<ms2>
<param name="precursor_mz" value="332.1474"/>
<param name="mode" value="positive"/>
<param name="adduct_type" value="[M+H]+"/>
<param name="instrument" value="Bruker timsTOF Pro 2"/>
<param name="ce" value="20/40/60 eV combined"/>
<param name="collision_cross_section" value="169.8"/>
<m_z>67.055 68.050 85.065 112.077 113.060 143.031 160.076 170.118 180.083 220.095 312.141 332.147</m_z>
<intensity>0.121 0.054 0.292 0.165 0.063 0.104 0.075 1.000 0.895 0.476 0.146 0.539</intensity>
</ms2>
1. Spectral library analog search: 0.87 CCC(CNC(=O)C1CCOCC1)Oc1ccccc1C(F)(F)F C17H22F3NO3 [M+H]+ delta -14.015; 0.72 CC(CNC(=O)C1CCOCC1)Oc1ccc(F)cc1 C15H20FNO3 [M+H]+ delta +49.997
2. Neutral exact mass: 331.1395
3. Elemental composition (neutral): C16H20F3NO3
4. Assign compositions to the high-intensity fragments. 312.141 C16H20F2NO3+; 220.095 C10H13F3NO+; 170.118 C9H16NO2+; 113.060 C6H9O2+; 112.077 C6H10NO+; 85.065 C5H9O+; 68.050 C4H6N+; 67.055 C5H7+
5. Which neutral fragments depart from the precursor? FH (hydrogen fluoride) to 312.141
6. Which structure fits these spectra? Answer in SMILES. CC(COc1ccccc1C(F)(F)F)NC(=O)C1CCOCC1
